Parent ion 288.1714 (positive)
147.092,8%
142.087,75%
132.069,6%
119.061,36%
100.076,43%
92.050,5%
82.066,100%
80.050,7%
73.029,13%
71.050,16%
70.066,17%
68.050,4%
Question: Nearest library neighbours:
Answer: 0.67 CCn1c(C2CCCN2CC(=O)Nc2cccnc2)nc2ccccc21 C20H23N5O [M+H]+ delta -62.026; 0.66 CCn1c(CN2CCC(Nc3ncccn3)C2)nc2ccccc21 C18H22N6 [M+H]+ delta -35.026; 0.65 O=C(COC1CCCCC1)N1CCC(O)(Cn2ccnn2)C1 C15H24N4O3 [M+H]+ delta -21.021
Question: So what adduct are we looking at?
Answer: [M+H-H2O]+
Question: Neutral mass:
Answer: 305.1739
Question: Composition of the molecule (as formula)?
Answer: C16H23N3O3
Question: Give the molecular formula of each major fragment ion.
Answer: 142.087 C7H12NO2+; 119.061 C7H7N2+; 100.076 C5H10NO+; 82.066 C5H8N+; 70.066 C4H8N+
Question: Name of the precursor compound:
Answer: 1-[4-(2-methoxyacetyl)piperazin-1-yl]-2-methyl-2-(pyridin-2-yl)propan-1-one
Question: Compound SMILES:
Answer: COCC(=O)N1CCN(C(=O)C(C)(C)c2ccccn2)CC1
Question: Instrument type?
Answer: Bruker timsTOF Pro 2
Question: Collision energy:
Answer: 60 eV
Question: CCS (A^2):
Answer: 165.3
